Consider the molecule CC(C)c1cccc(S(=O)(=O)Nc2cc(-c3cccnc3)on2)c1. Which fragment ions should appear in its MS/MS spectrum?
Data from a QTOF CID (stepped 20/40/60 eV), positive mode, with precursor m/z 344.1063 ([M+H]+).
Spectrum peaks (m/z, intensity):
- High (> 30 %): 161.0588, 344.1069 [C17H18N3O3S+], 121.0404
- Mid (5–30 %): 105.0452, 79.0422 [C5H5N+], 160.0510 [C8H6N3O+], 104.0500
- Low (≤ 5 %): 117.0452 [C7H5N2+], 144.0561 [C8H6N3+]
Collision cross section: 193.7
